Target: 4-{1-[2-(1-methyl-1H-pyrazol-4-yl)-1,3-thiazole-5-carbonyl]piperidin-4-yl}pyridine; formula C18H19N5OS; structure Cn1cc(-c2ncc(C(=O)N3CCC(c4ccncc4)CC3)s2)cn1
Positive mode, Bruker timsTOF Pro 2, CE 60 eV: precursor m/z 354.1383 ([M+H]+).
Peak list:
118.0650:5 120.0559:13 120.0813:36 125.0171:4 130.0655:7 132.0812:4 137.0173:8 164.0282:100 192.0234:4
